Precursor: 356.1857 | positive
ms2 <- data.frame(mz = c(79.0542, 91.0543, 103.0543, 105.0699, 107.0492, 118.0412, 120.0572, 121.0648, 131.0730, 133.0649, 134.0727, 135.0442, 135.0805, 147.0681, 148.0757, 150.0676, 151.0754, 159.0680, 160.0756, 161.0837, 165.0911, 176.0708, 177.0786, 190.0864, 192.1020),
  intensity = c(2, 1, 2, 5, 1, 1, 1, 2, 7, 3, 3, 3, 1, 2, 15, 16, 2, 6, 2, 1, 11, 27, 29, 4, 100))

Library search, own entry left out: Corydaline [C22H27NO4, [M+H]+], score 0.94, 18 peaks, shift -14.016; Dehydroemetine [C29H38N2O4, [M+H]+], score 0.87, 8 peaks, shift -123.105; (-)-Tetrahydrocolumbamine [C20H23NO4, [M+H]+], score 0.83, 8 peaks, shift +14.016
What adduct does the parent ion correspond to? [M+H]+
Enter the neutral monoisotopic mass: 355.1784
Predicted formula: C21H25NO4
Formula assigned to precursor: C21H26NO4+
Exercise: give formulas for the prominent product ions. 192.1020 C11H14NO2+; 177.0786 C10H11NO2+; 176.0708 C10H10NO2+
What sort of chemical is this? Protoberberine alkaloids and derivatives
Any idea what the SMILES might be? COc1cc2c(cc1OC)C1Cc3ccc(OC)c(OC)c3CN1CC2
Compound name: Rotundine
MS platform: Orbitrap ID-X
CE: 60% (normalized)
